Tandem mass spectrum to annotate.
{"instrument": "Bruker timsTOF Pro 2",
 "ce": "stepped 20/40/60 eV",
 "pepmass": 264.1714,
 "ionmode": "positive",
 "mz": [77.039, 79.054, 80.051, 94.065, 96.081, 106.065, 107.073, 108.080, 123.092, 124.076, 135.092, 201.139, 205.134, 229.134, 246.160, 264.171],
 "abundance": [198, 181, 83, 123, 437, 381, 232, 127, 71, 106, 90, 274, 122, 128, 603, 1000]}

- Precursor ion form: [M+H]+
- Best-fit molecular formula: C14H21N3O2
- Top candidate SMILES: Cc1cccc(CN2CCCC(O)(CC(N)=O)C2)n1
